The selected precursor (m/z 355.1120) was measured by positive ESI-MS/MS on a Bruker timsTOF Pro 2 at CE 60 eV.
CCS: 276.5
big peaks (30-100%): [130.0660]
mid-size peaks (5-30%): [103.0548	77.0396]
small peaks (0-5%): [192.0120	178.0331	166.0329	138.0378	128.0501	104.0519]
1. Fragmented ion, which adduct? [M+H]+
2. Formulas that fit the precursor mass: C17H12F2N6O (+1.9 ppm), C19H18N2O3S (+2.6 ppm), C12H18F3N4O3P (-6.0 ppm); 108 CHNOPSFCl formulas within 10 ppm
3. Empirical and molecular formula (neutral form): C19H18N2O3S
4. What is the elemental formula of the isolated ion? C19H19N2O3S+
5. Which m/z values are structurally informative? 130.0660 = indolylmethyl (quinolinium), 77.0396 = phenyl
6. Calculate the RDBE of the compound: 12
7. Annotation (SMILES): c1(NC(=O)Cc2c[nH]c3ccccc23)sc2c(c1C(=O)OC)CCC2
8. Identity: methyl 2-[2-(1H-indol-3-yl)acetamido]-4H,5H,6H-cyclopenta[b]thiophene-3-carboxylate
